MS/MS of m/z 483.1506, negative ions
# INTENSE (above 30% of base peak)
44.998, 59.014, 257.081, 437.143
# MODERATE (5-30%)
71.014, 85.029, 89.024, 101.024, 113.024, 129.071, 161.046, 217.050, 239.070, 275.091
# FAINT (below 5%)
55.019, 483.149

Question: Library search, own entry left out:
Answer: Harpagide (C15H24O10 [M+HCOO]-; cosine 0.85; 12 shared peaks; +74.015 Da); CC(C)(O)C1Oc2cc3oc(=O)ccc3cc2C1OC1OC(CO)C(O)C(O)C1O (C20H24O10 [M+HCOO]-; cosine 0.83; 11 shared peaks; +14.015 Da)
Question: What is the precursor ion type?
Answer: [M+HCOO]-
Question: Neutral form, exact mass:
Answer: 438.1526
Question: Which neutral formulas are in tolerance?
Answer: C21H26O10 (-0.5 ppm), C15H27FN6O4S2 (+1.1 ppm), C10H22F4N10O3S (-2.1 ppm), C18H27FO11 (-3.1 ppm); 115 CHNOPSFCl formulas within 5 ppm
Question: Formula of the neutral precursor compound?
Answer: C21H26O10
Question: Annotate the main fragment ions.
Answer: 437.143 C21H25O10-, 257.081 C15H13O4-, 59.014 C2H3O2-
Question: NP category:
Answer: Polyketides / Chromanes / Chromones
Question: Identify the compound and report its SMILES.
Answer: Cc1cc(=O)c2c(O)c3c(cc2o1)OC(C(C)(C)OC1OC(CO)C(O)C(O)C1O)C3
Question: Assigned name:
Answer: Monnieriside g
Question: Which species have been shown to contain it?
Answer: Cnidium monnieri
Question: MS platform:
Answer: Orbitrap ID-X, MSn scans merged into one pseudo-MS2
Question: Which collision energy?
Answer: stepped or merged NCE 15/20/40/60
